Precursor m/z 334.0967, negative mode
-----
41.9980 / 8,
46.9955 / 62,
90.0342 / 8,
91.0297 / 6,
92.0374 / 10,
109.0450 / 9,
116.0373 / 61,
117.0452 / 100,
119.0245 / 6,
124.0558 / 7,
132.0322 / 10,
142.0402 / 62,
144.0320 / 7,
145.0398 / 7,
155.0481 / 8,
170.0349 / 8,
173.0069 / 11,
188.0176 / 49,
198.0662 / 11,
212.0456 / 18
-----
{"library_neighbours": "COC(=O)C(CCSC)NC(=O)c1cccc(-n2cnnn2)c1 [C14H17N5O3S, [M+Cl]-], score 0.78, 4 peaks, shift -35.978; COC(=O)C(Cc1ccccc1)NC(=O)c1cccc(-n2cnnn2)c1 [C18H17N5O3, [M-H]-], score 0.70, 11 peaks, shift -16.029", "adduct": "[M-H]-", "neutral_mass": "335.1052", "formula": "C14H17N5O3S", "precursor_ion": "C14H16N5O3S-", "fragments": "90.0342 C6H4N-; 46.9955 CH3S-; 41.9980 CNO-", "smiles": "COC(=O)C(CCSC)NC(=O)c1ccc(-n2cnnn2)cc1", "instrument": "Orbitrap ID-X", "collision_energy": "NCE 60%"}
